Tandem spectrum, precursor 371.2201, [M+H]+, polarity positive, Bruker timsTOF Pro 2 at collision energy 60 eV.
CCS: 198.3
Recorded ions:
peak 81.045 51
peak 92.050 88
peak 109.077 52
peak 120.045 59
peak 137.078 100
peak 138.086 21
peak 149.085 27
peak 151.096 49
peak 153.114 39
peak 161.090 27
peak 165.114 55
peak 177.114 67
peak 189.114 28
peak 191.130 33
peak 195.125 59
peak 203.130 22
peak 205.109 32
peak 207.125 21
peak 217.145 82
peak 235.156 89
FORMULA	C19H26N6O2
SMILES	CCN(C)c1cc(N2CC(O)CC2CNC(=O)c2ccnc(C)c2)ncn1
